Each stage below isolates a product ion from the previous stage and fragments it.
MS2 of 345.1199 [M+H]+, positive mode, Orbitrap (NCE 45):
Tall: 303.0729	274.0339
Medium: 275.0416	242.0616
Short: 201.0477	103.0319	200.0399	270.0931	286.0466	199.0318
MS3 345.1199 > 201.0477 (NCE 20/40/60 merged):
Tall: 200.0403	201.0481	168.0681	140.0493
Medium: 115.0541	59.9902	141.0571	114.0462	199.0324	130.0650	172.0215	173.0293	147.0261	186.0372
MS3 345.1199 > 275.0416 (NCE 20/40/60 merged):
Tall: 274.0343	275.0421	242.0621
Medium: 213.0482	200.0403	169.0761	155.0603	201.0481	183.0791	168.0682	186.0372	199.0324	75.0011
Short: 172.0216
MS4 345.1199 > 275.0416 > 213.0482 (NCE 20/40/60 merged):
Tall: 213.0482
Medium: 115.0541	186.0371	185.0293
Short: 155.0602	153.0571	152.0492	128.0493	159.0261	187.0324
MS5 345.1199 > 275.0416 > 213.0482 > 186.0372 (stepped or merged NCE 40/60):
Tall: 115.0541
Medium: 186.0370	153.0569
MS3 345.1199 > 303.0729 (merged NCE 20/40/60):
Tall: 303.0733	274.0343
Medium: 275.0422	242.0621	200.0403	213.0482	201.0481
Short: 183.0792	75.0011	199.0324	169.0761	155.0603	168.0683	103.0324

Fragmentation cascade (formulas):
C17H21N4S2+ -(C5H10)-> C12H11N4S2+ -(H2N2S)-> C12H9N2S+ -(CHN)-> C11H8NS+
C17H21N4S2+ -(C3H6)-> C14H15N4S2+
- Give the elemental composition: C17H20N4S2
- Structure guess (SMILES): CCn1c(SC(C)C)nnc1-c1cc(-c2ccccc2)sc1N
